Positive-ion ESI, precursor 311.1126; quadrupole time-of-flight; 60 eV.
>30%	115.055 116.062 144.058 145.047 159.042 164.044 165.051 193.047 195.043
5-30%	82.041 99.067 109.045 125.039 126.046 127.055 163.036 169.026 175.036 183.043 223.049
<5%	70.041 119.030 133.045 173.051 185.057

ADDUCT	[M+H]+
NEUTRAL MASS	310.1041
FORMULA	C14H13F3N4O
RDBE	9
NAME	N-[(4H-1,2,4-triazol-3-yl)methyl]-2-[3-(trifluoromethyl)phenyl]cyclopropane-1-carboxamide
SMILES	O=C(NCc1nnc[nH]1)C1CC1c1cccc(C(F)(F)F)c1
